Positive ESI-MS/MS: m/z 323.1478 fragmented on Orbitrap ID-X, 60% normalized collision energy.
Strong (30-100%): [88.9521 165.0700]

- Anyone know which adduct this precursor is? [M+Na]+
- Candidate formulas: C16H20N4O2 (-0.2 ppm), C8H22ClFN8O (-1.1 ppm), C13H24ClF3N2 (+1.9 ppm); 14 CHNOPSFCl formulas within 5 ppm
- Identify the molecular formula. C16H20N4O2
- Output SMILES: CC(C)c1nnc(C2CCN(C(=O)c3ccccn3)CC2)o1
